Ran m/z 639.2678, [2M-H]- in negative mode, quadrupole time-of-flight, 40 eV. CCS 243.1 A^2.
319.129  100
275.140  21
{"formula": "C16H20N2O5", "precursor_ion": "C32H39N4O10-", "fragments": "319.129 C16H19N2O5-; 275.140 C15H19N2O3-", "groups": "carboxylic acid; amide; lactam; piperidine; furan", "smiles": "O=C(O)CC1CCCCN1C(=O)c1coc2c1C(=O)NCCC2"}
